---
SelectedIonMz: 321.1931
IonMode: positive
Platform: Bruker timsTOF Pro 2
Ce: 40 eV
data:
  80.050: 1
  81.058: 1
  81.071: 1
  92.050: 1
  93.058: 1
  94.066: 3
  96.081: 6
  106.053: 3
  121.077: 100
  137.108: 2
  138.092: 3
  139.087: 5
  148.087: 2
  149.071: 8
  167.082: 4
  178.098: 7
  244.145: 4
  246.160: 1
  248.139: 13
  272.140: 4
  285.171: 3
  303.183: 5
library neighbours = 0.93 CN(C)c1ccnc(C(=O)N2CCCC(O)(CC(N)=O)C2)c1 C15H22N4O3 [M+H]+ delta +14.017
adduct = [M+H]+
neutral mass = 320.1848
candidate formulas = C14H29N2O4P (-2.1 ppm), C16H24N4O3 (+3.1 ppm), C11H24F4N4O2 (+7.1 ppm), C13H28N4O3S (-7.5 ppm), C16H27ClF2N2 (+8.6 ppm); 19 CHNOPSFCl formulas within 10 ppm
formula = C16H24N4O3
smiles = CNC(=O)CC1(O)CCCN(C(=O)c2cc(N(C)C)ccn2)C1
